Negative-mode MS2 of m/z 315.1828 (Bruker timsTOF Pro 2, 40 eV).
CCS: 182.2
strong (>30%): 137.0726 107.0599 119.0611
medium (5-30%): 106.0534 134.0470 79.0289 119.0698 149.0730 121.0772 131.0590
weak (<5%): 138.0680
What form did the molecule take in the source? [M-H]-
Elemental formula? C17H24N4O2
What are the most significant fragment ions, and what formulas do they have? 149.0730 C8H9N2O-; 137.0726 C7H9N2O-; 134.0470 C7H6N2O-; 121.0772 C7H9N2-; 119.0611 C7H7N2-; 107.0599 C6H7N2-; 106.0534 C6H6N2-; 79.0289 C4H3N2-
Identify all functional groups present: amide; pyrazole
Which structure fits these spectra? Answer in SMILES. CCn1c(C)cc(C(=O)NCC2CCOC2c2cn[nH]c2)c1C
